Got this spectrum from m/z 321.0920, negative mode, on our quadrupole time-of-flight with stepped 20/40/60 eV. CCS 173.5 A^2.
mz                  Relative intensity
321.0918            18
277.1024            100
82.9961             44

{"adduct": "[M-H]-", "candidate_formulas": "C15H18N2O4S (+1.7 ppm), C10H19ClN6O2S (+4.4 ppm), C16H19O5P (+7.0 ppm), C19H10N6 (+8.0 ppm); 68 CHNOPSFCl formulas within 10 ppm", "formula": "C15H18N2O4S", "groups": "carboxylic acid; amide; piperidine; thiophene", "smiles": "N(C(=O)c1ccsc1)C1CCN(C(=O)C2(C(=O)O)CC2)CC1"}
